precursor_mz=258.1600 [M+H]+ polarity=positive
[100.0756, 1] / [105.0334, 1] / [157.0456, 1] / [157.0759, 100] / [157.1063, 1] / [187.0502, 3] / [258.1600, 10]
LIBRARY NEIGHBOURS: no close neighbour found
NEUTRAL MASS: 257.1528
FORMULA: C15H19N3O
FRAGMENTS: 157.0759 C10H9N2+
RDBE: 8
SMILES: OC1CCN(Cc2ccn(-c3ccccc3)n2)CC1
INSTRUMENT: Orbitrap ID-X
COLLISION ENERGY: 30% (normalized)
